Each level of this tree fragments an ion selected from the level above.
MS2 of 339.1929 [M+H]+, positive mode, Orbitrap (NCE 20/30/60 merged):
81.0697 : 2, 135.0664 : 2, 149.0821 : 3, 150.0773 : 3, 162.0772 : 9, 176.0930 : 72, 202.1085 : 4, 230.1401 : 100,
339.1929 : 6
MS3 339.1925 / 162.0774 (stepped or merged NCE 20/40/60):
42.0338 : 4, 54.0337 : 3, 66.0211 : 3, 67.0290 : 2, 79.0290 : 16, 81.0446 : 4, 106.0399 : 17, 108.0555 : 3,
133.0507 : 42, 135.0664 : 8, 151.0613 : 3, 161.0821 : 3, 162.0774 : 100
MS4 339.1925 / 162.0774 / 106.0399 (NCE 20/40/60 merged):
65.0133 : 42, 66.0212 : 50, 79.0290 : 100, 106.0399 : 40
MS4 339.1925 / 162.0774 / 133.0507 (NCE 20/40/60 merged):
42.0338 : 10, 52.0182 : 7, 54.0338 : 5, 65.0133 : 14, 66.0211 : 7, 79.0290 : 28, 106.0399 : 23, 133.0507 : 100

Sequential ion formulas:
C18H23N6O+, minus C11H15NO gives C7H8N5+, minus C2H4N2 gives C5H4N3+
C18H23N6O+, minus C11H15NO gives C7H8N5+, minus CH3N gives C6H5N4+
Question: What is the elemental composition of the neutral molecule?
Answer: C18H22N6O
Question: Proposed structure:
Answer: c1(OCC2CCCN(c3ncnc4c3ncn4C)C2)cccc(C)n1
